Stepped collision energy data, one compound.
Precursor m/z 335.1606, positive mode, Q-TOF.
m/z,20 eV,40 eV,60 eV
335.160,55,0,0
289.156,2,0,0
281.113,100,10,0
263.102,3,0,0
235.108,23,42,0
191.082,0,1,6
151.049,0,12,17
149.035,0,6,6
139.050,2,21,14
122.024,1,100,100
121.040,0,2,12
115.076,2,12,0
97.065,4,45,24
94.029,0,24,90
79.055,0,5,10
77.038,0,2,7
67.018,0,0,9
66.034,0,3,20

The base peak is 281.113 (C13H17N2O5+) when the collision energy is low and 122.024 (C6H4NO2+) when it is high.
- Which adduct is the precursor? [M+H]+
- Annotate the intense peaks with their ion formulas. 281.113 C13H17N2O5+, 235.108 C12H15N2O3+, 139.050 C6H7N2O2+, 122.024 C6H4NO2+, 121.040 C6H5N2O+, 115.076 C6H11O2+, 97.065 C6H9O+, 94.029 C5H4NO+
- Which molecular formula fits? C17H22N2O5
- Molecular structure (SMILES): O(c1cc(C(=O)NC(C(=O)O)C2CCCOC2)ccn1)C1CCC1
